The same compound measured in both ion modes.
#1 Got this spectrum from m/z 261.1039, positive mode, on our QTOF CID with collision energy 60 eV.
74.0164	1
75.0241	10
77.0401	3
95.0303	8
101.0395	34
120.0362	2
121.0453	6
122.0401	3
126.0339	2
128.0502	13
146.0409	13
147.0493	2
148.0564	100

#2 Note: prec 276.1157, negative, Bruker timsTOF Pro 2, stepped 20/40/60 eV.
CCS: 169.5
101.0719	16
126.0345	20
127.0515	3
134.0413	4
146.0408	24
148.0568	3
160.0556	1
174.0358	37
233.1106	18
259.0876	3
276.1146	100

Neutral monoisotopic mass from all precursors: 277.1232 from 261.1039 as [M+H-NH3]+; 277.1230 from 276.1157 as [M-H]-.
FORMULA: C14H16FN3O2
FRAGMENTS: from the [M-H]- precursor, 233.1106 C13H14FN2O-; 174.0358 C10H5FNO-; 146.0408 C9H5FN-; 126.0345 C9H4N-; 101.0719 C4H9N2O-
SMILES: CCN(CC(N)=O)C(=O)Cc1c[nH]c2ccc(F)cc12
